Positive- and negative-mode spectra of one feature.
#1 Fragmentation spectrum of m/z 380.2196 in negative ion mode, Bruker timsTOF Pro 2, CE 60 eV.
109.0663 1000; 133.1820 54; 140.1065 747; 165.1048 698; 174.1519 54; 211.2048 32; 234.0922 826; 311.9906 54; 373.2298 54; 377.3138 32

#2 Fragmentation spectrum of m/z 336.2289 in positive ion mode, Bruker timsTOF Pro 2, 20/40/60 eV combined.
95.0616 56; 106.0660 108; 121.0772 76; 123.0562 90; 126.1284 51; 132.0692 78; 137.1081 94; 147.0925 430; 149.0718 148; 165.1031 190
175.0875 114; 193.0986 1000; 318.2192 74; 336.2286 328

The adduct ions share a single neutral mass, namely 335.2214 from 380.2196 as [M+HCOO]-; 335.2216 from 336.2289 as [M+H]+.
Give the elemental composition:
C18H29N3O3
What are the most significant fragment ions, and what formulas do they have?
from the [M+H]+ precursor, 193.0986 C10H13N2O2+, 175.0875 C10H11N2O+, 165.1031 C9H13N2O+, 149.0718 C8H9N2O+, 147.0925 C9H11N2+
Any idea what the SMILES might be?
Cn1cc(C(=O)NCC(O)C2CCCCC2)c(C2CCOCC2)n1
